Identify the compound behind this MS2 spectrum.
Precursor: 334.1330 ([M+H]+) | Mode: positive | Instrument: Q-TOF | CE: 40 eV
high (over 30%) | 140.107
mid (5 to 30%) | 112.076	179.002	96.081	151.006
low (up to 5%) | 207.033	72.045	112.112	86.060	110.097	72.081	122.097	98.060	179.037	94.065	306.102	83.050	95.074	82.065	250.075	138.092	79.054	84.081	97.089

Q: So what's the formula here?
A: C17H20ClN3O2
Q: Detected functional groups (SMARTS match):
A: amide; tertiary amine; nitrile; benzene ring; aryl chloride
Q: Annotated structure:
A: N#Cc1ccc(NC(=O)CCN2CCOCC3(CC3)C2)cc1Cl
